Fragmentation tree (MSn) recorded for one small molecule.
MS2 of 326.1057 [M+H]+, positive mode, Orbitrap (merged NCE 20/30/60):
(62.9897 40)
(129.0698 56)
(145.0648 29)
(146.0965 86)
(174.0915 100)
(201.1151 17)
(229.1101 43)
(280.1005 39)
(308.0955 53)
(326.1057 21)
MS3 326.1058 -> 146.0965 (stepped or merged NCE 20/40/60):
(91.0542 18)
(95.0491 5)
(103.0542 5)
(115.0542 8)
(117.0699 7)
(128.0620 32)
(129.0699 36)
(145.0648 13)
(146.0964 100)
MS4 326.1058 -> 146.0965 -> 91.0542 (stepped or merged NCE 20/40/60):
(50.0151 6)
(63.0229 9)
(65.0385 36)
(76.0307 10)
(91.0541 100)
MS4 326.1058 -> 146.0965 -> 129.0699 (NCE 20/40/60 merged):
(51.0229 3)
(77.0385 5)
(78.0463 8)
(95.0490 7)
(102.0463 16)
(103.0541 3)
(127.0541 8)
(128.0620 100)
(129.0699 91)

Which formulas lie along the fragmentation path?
C15H20NO5S+ -(C5H8O5S)-> C10H12N+ -(C3H5N)-> C7H7+
C15H20NO5S+ -(C5H8O5S)-> C10H12N+ -(H3N)-> C10H9+
- Neutral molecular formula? C15H19NO5S
- Any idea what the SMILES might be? CC(C(=O)N1CC(C(=O)O)C(c2ccccc2)C1)S(C)(=O)=O
